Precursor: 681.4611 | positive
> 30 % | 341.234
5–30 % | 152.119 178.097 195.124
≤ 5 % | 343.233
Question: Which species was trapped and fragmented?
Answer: [2M+H]+
Question: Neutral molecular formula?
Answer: C20H28N4O
Question: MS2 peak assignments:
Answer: 341.234 C20H29N4O+; 195.124 C9H15N4O+; 178.097 C9H12N3O+; 152.119 C8H14N3+
Question: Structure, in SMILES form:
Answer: Cc1ccc(C(C)(C)CNC(=O)N2CCC(c3cnn(C)c3)C2)cc1
Question: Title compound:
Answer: 3-(1-methyl-1H-pyrazol-4-yl)-N-[2-methyl-2-(4-methylphenyl)propyl]pyrrolidine-1-carboxamide
Question: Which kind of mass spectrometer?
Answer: Bruker timsTOF Pro 2
Question: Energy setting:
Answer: 40 eV
Question: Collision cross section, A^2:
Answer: 271.2
